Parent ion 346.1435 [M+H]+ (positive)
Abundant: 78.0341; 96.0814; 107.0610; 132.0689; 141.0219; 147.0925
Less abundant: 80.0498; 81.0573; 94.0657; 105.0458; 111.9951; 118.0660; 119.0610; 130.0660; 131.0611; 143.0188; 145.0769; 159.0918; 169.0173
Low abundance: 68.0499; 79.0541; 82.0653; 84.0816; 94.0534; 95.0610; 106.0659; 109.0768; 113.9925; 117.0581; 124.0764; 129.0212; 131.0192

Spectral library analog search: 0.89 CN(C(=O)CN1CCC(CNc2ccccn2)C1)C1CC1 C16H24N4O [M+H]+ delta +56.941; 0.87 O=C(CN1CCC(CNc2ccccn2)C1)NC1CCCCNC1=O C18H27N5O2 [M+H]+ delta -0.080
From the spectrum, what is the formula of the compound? C17H20ClN5O
Peak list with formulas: 147.0925 C9H11N2+; 141.0219 C6H6ClN2+; 132.0689 C8H8N2+; 131.0611 C8H7N2+; 119.0610 C7H7N2+; 107.0610 C6H7N2+; 96.0814 C6H10N+; 78.0341 C5H4N+
Structure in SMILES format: O=C(CN1CCC(CNc2ccccn2)C1)Nc1ccc(Cl)cn1
Instrument: Bruker timsTOF Pro 2
Which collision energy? 60 eV
Collision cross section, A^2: 183.1
